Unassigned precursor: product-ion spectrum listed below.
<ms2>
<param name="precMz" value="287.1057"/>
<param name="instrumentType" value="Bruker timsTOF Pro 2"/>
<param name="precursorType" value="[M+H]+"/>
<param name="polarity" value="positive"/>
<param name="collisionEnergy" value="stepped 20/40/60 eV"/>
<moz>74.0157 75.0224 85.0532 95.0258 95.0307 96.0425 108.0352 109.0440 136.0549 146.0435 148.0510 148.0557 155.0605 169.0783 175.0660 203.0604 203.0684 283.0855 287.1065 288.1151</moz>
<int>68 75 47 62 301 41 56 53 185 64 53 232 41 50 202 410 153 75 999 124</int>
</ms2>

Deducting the [M+H]+ adduct from the precursor gives 287.1057 - 1.0073 = 286.0984 Da.
formula_candidates=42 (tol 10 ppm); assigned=C13H11FN6O; error=+2.0 ppm; rdbe=11
With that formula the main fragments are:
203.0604 C11H8FN2O+, loss of C2H4N4
175.0660 C10H8FN2+, loss of C3H4N4O
155.0605 C10H7N2+, loss of C3H5FN4O
109.0440 C7H6F+, loss of C6H6N6O; fluorobenzyl
95.0307 C6H4F+, loss of C7H8N6O
75.0224 C6H3+, loss of C7H9FN6O
Fragmentation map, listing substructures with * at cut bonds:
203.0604 *C(=O)c1cnn(-c2ccc(F)cc2)c1C
175.0660 *c1cnn(-c2ccc(F)cc2)c1C
155.0605 *c1ccc(-n2ncc(*)c2C)cc1
95.0307 *c1ccc(F)cc1
We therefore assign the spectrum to Cc1c(C(=O)Nc2nnc[nH]2)cnn1-c1ccc(F)cc1, a compound of formula C13H11FN6O.
